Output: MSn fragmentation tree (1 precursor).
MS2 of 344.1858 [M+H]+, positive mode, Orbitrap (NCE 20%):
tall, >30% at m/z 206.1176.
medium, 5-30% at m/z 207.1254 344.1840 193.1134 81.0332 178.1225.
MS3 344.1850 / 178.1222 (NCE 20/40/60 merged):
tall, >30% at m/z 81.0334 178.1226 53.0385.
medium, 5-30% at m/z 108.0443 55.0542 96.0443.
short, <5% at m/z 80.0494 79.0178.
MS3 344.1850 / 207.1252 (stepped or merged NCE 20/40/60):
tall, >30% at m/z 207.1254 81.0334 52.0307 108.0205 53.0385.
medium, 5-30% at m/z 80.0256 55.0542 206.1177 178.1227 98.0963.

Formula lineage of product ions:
C20H26NO4+, minus C9H10O3 gives C11H16NO+
C20H26NO4+, minus C8H9O2 gives C12H17NO2+
formula: C20H25NO4
smiles: CCOc1ccc(OCc2ccc(C(=O)N3CCC(C)CC3)o2)cc1
